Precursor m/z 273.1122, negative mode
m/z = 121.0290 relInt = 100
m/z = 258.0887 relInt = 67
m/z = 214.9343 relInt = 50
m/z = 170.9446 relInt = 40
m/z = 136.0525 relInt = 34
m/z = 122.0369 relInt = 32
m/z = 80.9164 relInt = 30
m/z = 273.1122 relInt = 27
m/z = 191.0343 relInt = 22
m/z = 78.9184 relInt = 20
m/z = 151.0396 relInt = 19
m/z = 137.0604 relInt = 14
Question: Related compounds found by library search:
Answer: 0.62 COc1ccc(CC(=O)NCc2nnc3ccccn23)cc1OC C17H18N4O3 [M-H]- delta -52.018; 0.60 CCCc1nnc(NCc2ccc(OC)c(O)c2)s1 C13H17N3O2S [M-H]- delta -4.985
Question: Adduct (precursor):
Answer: [M-H]-
Question: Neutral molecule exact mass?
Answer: 274.1205
Question: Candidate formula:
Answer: C16H18O4
Question: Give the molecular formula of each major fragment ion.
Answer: 258.0887 C15H14O4-, 136.0525 C8H8O2-, 121.0290 C7H5O2-
Question: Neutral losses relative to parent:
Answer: CH3 (a methyl radical) to 258.0887
Question: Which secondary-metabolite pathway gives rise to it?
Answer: Shikimates and Phenylpropanoids > Stilbenoids
Question: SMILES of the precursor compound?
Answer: COc1cc(O)cc(CCc2ccc(OC)c(O)c2)c1
Question: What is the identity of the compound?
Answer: Gigantol
Question: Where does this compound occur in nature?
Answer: Dendrobium nobile, Cannabis sativa, Dendrobium officinale and others
Question: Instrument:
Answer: Orbitrap ID-X
Question: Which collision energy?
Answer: NCE 30%
